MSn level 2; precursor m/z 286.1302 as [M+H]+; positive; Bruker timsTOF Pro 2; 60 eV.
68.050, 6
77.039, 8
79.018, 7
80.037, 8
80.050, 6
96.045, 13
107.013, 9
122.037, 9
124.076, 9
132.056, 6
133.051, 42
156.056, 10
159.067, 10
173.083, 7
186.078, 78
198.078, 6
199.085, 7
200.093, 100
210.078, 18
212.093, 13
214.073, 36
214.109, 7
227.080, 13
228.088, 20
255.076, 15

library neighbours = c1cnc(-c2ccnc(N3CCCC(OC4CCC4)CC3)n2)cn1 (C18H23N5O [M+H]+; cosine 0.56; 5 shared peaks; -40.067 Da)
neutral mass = 285.1226
candidate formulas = C14H15N5O2 (+1.2 ppm), C7H20FN7S2 (+8.3 ppm), C12H14F3N5 (+9.8 ppm); 21 CHNOPSFCl formulas within 10 ppm
formula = C14H15N5O2
smiles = COc1cc(Nc2ncnc3c2cnn3C)cc(OC)c1
